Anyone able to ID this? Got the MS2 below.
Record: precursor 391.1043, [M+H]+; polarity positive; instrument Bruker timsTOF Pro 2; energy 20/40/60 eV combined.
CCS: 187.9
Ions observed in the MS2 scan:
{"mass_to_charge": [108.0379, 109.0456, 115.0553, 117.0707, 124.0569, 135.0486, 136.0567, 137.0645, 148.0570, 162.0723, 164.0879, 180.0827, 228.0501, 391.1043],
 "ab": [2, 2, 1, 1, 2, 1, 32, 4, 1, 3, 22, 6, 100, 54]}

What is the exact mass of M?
390.0962
Elemental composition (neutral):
C18H16F2N4O2S
Structure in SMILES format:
O=S1(=O)CCCN1c1ccc(CNc2ncnc3ccc(F)cc23)cc1F
